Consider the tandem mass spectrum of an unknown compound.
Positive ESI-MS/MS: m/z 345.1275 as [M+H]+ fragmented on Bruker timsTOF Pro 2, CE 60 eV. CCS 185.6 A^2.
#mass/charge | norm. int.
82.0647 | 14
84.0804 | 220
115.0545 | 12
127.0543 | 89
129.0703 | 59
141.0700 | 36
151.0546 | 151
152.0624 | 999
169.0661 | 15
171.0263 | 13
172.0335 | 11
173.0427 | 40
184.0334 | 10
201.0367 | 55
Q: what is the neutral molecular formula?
C18H20N2O3S
Putative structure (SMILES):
O=C1NCCCCC1NS(=O)(=O)c1ccc(-c2ccccc2)cc1
